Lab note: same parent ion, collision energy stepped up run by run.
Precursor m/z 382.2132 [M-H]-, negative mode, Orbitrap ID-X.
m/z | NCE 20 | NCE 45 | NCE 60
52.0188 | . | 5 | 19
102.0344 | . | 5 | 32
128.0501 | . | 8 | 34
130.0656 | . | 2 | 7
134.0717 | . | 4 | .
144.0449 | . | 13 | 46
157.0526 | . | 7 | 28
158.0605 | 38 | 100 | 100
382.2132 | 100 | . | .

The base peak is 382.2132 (C22H28N3O3-) when the collision energy is low and 158.0605 (C10H8NO-) when it is high.
{"formula": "C22H29N3O3", "smiles": "c1cccc2c(=O)ccn(CC(=O)NCC3(N4CCOCC4)CCCCC3)c12"}
